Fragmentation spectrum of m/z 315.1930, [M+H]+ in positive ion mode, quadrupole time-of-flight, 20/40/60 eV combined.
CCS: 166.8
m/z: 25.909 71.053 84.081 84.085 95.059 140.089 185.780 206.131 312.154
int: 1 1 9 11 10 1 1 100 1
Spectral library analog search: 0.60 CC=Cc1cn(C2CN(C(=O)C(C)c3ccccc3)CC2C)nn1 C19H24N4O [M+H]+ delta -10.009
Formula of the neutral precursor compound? C16H22N6O
Formula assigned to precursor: C16H23N6O+
Main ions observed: 206.131 C11H16N3O+; 95.059 C5H7N2+; 84.081 C5H10N+
Translate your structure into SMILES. Cn1cc(CC(=O)N2CCCC2Cn2cc(C3CC3)nn2)cn1
